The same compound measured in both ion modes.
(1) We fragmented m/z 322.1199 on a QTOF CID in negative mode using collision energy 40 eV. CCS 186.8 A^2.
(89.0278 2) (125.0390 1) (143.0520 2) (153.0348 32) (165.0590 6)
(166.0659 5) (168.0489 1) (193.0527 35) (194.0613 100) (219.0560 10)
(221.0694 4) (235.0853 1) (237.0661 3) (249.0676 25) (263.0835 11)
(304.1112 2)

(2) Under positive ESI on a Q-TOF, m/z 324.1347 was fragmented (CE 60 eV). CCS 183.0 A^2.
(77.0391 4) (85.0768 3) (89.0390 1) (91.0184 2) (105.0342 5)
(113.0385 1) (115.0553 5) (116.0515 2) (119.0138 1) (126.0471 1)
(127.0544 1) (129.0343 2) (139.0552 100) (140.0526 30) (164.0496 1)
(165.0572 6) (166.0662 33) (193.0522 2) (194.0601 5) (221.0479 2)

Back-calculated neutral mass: 323.1272 from 322.1199 as [M-H]-; 323.1274 from 324.1347 as [M+H]+.
Formula: C18H17N3O3
Fragments: from the [M-H]- precursor, 263.0835 C16H11N2O2-, 249.0676 C15H9N2O2-, 219.0560 C14H7N2O-, 194.0613 C13H8NO-, 193.0527 C13H7NO-
Smiles: NC(=O)CCCNC(=O)c1ccc2noc(-c3ccccc3)c2c1
Name: 4-[(3-phenyl-2,1-benzoxazol-5-yl)formamido]butanamide
